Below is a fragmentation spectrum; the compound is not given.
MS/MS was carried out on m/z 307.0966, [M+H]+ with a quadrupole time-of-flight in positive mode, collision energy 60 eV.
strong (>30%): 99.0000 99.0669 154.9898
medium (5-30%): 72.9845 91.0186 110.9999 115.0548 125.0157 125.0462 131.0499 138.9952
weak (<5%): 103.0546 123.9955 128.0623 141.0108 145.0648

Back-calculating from [M+H]+, 307.0966 - 1.0073 yields a neutral mass of 306.0893 Da.
64 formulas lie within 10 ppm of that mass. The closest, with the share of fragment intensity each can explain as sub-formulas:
C10H16FN4O4P 0.0 ppm, 100%
C14H15ClN4O2 +3.2 ppm, 100%
C13H15N4O3P +3.7 ppm, 100%
The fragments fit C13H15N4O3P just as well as C14H15ClN4O2, but the true formula is C14H15ClN4O2 (+3.2 ppm, RDBE 9).
Interpreting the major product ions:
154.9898 C7H4ClO2+, loss of C7H12N4
131.0499 C9H7O+, loss of C5H9ClN4O
125.0462 C4H5N4O+, loss of C10H11ClO
125.0157 C7H6Cl+, loss of C7H10N4O2; chlorobenzyl
110.9999 C6H4Cl+, loss of C8H12N4O2
99.0669 C3H7N4+, loss of C11H9ClO2
99.0000 C5H4Cl+, loss of C9H12N4O2
Cleavage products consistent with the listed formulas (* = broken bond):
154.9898 *Oc1cccc(Cl)c1C(*)=O
125.0462 *C(=O)Nc1nncn1C
110.9999 *c1cccc(Cl)c1*
99.0669 *Nc1nncn1C
Note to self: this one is Cn1cnnc1NC(=O)c1c(Cl)cccc1OCC1CC1, C14H15ClN4O2.
